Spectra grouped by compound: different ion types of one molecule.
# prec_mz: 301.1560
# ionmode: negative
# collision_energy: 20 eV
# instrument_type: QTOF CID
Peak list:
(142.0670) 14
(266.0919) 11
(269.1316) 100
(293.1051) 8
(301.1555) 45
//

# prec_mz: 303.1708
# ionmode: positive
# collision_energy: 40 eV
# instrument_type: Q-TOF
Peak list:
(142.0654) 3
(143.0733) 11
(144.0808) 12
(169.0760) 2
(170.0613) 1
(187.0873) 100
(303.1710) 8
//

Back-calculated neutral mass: 302.1633 from 301.1560 as [M-H]-, 302.1635 from 303.1708 as [M+H]+.
formula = C17H22N2O3
fragments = from the [M-H]- precursor, 269.1316 C16H17N2O2-, 142.0670 C10H8N-
smiles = COCC(C)(CCO)NC(=O)c1ccc2nc(C)ccc2c1
